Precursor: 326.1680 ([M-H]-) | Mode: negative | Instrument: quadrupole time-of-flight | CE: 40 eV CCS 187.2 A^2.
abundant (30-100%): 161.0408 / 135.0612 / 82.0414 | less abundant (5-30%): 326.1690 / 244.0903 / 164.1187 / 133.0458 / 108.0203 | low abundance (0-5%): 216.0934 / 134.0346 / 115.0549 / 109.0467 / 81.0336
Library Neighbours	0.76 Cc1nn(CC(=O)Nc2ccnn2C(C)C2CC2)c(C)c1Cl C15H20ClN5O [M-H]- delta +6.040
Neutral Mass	327.1747
Formula	C19H22FN3O
Precursor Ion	C19H21FN3O-
Fragments	161.0408 C10H6FO-, 135.0612 C9H8F-, 82.0414 C3H4N3-
Smiles	O=C(Nc1ccnn1C1CCCCC1)C1CC1c1cccc(F)c1
